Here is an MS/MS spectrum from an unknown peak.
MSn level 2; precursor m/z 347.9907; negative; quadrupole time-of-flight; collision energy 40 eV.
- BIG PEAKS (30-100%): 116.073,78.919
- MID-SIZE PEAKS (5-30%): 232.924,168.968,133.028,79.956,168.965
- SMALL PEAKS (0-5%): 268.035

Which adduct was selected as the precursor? [M-H]-
What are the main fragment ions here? 168.965 C7H6Br-, 116.073 C5H10NO2-, 79.956 O3S-, 78.919 Br-
Marker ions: 78.919 = bromide
Which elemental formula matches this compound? C12H16BrNO4S
Groups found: carboxylic acid, sulfonamide, benzene ring, aryl bromide
Please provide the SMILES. CCCN(CC(=O)O)S(=O)(=O)Cc1ccc(Br)cc1
Any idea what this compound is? 2-[N-propyl(4-bromophenyl)methanesulfonamido]acetic acid
